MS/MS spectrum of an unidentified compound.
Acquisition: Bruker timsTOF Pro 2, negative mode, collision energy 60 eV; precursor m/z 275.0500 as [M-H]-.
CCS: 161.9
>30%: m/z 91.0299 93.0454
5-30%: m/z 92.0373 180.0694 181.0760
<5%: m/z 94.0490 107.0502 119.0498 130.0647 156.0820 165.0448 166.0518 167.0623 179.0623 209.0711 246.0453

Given [M-H]-, one obtains M = 275.0500 + 1.0073 = 276.0573 Da.
formula_candidates=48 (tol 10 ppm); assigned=C13H12N2O3S; error=+1.5 ppm; rdbe=9
Here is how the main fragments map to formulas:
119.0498 C8H7O-, loss of C5H4N2O2S
93.0454 C5H5N2-, loss of C8H6O3S
91.0299 C5H3N2-, loss of C8H8O3S
Rough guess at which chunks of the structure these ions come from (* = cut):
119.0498 *c1ccc2c(c1)COC2
93.0454 *Nc1cccnc1
91.0299 *Nc1cccnc1
Everything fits O=S(=O)(Nc1cccnc1)c1ccc2c(c1)COC2, a C13H12N2O3S molecule.
